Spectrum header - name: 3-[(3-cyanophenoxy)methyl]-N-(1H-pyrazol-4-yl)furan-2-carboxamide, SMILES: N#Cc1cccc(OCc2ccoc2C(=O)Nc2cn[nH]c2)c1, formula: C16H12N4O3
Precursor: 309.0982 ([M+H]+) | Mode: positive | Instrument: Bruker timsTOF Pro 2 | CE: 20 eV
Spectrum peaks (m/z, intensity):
122.035 | 276
134.024 | 26
162.064 | 26 [C8H8N3O+]
163.051 | 72
172.051 | 22 [C9H6N3O+]
173.035 | 108 [C9H5N2O2+]
190.062 | 1000 [C9H8N3O2+]
226.050 | 36 [C13H8NO3+]
CCS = 171.6
